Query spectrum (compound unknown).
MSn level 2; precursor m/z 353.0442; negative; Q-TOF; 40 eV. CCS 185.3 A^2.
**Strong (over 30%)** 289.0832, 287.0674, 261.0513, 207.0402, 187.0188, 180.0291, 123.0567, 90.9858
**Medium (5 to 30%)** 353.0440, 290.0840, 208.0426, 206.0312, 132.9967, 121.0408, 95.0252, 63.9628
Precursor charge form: [M-H]-
Formula: C15H15FN2O3S2
Best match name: N-[4-(4-fluorophenyl)-5-methyl-1,3-thiazol-2-yl]-1,1-dioxo-1lambda6-thiolane-3-carboxamide
Which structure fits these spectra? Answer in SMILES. Cc1sc(NC(=O)C2CCS(=O)(=O)C2)nc1-c1ccc(F)cc1
